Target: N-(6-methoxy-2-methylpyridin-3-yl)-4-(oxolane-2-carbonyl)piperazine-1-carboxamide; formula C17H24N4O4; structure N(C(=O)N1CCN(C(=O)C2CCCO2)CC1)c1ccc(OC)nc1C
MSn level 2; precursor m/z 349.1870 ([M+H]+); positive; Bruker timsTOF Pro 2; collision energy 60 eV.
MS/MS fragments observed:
165.0662	87	C8H9N2O2+
150.0427	100	C7H6N2O2+
133.0401	38	C7H5N2O+
122.0476	38	C6H6N2O+
121.0405	18	C6H5N2O+
105.0451	25	C6H5N2+
94.0527	4	C5H6N2+
87.0920	6	C4H11N2+
78.0344	5	C5H4N+
